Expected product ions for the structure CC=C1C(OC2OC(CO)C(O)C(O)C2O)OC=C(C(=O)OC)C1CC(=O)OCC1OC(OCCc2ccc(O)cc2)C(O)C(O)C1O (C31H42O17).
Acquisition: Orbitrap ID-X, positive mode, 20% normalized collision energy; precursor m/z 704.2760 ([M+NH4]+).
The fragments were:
[(151.0394 : 14),(165.0550 : 90),(193.0501 : 13),(207.0658 : 18),(211.0608 : 9),(225.0764 : 100),(355.1028 : 10),(369.1187 : 45)]
